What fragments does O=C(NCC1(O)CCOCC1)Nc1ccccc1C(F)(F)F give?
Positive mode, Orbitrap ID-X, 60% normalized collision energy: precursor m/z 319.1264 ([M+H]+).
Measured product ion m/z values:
m/z (Th)	Relative intensity	Ion
67.0539	0.300	C5H7+
69.0695	0.285	C5H9+
79.0539	0.242	C6H7+
84.0804	0.239	C5H10N+
96.0805	0.181	C6H10N+
97.0645	1.000	C6H9O+
168.0256	0.125	C8H4F2NO+
